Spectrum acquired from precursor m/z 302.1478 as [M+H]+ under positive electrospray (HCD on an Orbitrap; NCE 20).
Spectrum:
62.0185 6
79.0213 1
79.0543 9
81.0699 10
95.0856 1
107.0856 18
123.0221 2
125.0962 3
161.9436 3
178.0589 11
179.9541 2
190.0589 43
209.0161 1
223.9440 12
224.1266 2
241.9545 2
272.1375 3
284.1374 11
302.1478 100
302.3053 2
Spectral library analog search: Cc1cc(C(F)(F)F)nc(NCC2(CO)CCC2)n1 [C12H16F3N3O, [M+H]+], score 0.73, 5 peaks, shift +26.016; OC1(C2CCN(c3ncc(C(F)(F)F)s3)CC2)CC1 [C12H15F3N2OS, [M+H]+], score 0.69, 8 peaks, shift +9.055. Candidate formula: C14H18F3N3O. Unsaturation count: 6. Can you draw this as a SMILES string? Cc1cc(C(F)(F)F)nc(N2CCCC23CCOCC3)n1.
